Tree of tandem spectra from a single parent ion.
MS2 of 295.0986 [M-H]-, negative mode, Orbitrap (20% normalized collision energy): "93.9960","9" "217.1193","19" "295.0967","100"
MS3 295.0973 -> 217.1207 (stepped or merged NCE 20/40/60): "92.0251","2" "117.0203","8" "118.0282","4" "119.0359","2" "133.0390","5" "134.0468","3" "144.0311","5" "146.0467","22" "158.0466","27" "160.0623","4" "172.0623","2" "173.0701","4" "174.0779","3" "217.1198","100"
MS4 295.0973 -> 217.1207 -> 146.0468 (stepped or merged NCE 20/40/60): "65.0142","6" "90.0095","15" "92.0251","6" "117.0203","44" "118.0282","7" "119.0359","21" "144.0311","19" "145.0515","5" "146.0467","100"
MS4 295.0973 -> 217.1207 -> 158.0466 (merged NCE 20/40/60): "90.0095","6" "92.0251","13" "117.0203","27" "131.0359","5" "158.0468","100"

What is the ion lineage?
C11H15N6O2S- -(CH2O2S)-> C10H13N6- -(C4H9N)-> C6H4N5-
C11H15N6O2S- -(CH2O2S)-> C10H13N6- -(C3H9N)-> C7H4N5-
- Write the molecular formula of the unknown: C11H16N6O2S
- Please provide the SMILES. CC1CN(c2ncnc3nc[nH]c23)CCN1S(C)(=O)=O
